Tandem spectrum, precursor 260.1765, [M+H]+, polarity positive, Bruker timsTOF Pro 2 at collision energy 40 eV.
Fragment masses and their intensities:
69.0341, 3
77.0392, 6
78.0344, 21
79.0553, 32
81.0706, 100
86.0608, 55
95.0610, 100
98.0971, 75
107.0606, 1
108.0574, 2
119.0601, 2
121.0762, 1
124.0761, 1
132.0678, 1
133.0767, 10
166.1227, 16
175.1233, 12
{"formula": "C15H21N3O", "smiles": "c1(NC2CCC(NC(=O)C3CC3)CC2)ccccn1", "name": "N-[(1r,4r)-4-[(pyridin-2-yl)amino]cyclohexyl]cyclopropanecarboxamide"}
